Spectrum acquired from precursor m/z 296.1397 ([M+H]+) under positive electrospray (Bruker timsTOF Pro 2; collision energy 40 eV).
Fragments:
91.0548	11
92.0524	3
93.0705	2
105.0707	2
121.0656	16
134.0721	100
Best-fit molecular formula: C17H17N3O2. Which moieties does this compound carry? amide, methoxy, benzene ring, imidazole. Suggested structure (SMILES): COc1ccccc1CCC(=O)Nc1nc2ccccc2[nH]1.
